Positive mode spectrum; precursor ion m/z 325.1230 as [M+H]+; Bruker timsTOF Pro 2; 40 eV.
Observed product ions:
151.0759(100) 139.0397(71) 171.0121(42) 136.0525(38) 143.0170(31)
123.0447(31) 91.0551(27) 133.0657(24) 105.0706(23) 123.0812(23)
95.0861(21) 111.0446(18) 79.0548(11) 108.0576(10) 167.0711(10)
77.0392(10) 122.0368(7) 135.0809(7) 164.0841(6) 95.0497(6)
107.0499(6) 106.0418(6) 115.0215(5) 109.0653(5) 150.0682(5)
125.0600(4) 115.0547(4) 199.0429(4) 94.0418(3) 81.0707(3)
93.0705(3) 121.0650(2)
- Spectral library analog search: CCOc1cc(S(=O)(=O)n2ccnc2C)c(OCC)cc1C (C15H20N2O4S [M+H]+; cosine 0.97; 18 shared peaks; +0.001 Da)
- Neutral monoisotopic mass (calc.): 324.1144
- Identify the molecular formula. C15H20N2O4S
- Which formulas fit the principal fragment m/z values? 151.0759 C9H11O2+; 133.0657 C9H9O+; 105.0706 C8H9+
- Predicted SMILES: CCOc1cc(S(=O)(=O)n2ccc(C)n2)c(OCC)cc1C
- Name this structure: 1-(2,5-diethoxy-4-methylbenzenesulfonyl)-3-methyl-1H-pyrazole
